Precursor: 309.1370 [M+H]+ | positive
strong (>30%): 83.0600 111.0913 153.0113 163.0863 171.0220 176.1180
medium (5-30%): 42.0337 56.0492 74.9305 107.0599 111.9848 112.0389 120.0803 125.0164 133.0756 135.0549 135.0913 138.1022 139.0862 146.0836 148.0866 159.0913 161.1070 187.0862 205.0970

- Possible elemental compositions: C9H21ClN8S (-0.4 ppm), C12H22FN2O4P (-1.3 ppm), C13H22ClFN2O3 (-1.9 ppm), C14H20N4O2S (-3.2 ppm), C14H17F5N2 (-4.8 ppm); 17 CHNOPSFCl formulas within 5 ppm
- Composition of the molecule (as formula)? C14H20N4O2S
- Product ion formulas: 176.1180 C10H14N3+, 171.0220 C6H7N2O2S+, 153.0113 C6H5N2OS+, 111.0913 C6H11N2+, 83.0600 C4H7N2+
- Annotation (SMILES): CCOC(=O)C1=C(C)NC(=S)NC1c1cn(CC)nc1C
- Structure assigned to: ethyl 4-(1-ethyl-3-methyl-1H-pyrazol-4-yl)-6-methyl-2-thioxo-1,2,3,4-tetrahydro-5-pyrimidinecarboxylate
- Which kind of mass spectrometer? Orbitrap ID-X
- CE: NCE 60%
